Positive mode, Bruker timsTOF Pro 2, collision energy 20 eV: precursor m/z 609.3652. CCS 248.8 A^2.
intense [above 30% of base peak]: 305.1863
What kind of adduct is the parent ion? [2M+H]+. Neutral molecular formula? C17H24N2O3.
